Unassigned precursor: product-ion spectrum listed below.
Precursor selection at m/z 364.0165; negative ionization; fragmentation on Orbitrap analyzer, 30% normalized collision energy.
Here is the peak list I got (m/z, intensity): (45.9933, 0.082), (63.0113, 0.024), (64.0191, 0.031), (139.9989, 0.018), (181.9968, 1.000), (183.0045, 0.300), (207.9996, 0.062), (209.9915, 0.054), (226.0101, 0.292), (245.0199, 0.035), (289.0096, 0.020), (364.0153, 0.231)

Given [M-H]-, one obtains M = 364.0165 + 1.0073 = 365.0238 Da.
The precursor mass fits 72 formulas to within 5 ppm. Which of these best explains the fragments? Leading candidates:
C15H12ClN3O4S +0.2 ppm, 100%
C8H11F4N5O3S2 -0.5 ppm, 100%
C14H12N3O5PS +0.7 ppm, 100%
C10H9F2N5O6S -1.1 ppm, 100%
C12H7N5O9 -1.6 ppm, 100%
Parsimony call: C12H7N5O9 (-1.6 ppm, RDBE 12) beats C15H12ClN3O4S, which covers the fragments equally but needs more heteroatom kinds.
Identify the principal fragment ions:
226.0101 C7H4N3O6-, loss of C5H2N2O3
207.9996 C7H2N3O5-, loss of C5H4N2O4
183.0045 C6H3N2O5-, loss of C6H3N3O4
64.0191 C4H2N-, loss of C8H4N4O9
45.9933 NO2-, loss of C12H6N4O7
Assign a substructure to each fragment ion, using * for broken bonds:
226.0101 *NC(=O)c1cc([N+](=O)[O-])cc([N+](=O)[O-])c1O
207.9996 *NC(=O)c1cc([N+](=O)[O-])cc([N+](=O)[O-])c1*
183.0045 *c1cc([N+](=O)[O-])cc([N+](=O)[O-])c1O
Spectrum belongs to Nifursol (C12H7N5O9); structure given as o1c(C=NNC(=O)c2cc([N+](=O)[O-])cc([N+](=O)[O-])c2O)ccc1[N+](=O)[O-].
